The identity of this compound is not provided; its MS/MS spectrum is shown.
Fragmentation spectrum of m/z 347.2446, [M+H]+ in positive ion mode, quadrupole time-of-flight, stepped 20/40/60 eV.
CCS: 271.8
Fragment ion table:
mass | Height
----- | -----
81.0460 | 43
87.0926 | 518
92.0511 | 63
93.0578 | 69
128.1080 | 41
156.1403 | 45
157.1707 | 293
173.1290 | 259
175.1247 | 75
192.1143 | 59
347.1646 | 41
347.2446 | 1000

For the [M+H]+ case the neutral comes to 347.2446 - 1.0073 = 346.2373 Da.
For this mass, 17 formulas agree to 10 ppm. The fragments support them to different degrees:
C19H30N4O2 +1.3 ppm, 100%
C16H31FN4O3 -2.0 ppm, 91%
C17H35N2O3P -3.5 ppm, 91%
C12H27FN10O +5.7 ppm, 91%
C15H26N10 +9.0 ppm, 97%
C19H30N4O2 explains the most fragment signal, so it is taken as the formula (+1.3 ppm, 7 rings plus double bonds).
How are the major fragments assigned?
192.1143 C10H14N3O+, loss of C9H17NO
175.1247 C11H15N2+, loss of C8H16N2O2
157.1707 C9H21N2+, loss of C10H10N2O2
93.0578 C6H7N+, loss of C13H24N3O2
92.0511 C6H6N+, loss of C13H25N3O2
87.0926 C4H11N2+, loss of C15H20N2O2
81.0460 C4H5N2+, loss of C15H26N2O2
The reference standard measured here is 4-(2-methylbutan-2-yl)-N-{[4-(methylcarbamoyl)phenyl]methyl}piperazine-1-carboxamide, C19H30N4O2, CCC(C)(C)N1CCN(C(=O)NCc2ccc(C(=O)NC)cc2)CC1.
